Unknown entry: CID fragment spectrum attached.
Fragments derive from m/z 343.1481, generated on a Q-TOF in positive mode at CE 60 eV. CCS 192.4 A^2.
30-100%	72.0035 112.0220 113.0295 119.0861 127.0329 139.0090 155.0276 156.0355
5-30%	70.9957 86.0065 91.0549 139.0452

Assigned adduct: [M+H]+. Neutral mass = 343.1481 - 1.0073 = 342.1408 Da.
65 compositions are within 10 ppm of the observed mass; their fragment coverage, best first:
C16H23FN2O3S -1.5 ppm, 100%
C19H22N2O2S +1.8 ppm, 100%
C9H20F2N8O2S +3.0 ppm, 100%
C14H22F4N2OS +5.6 ppm, 100%
C12H19FN8OS +6.3 ppm, 100%
Candidate C19H22N2O2S preferred (+1.8 ppm, RDBE 10); candidates such as C16H23FN2O3S achieve the same coverage only with more heteroatom kinds.
My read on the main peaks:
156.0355 C6H8N2OS+, loss of C13H15O
139.0090 C6H5NOS+, loss of C13H18NO
127.0329 C5H7N2S+, loss of C14H16O2
113.0295 C5H7NS+, loss of C14H16NO2
112.0220 C5H6NS+, loss of C14H17NO2
Result: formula C19H22N2O2S, SMILES Cc1cccc2c1OCCC2NC(=O)c1sc(CC2CC2)nc1C
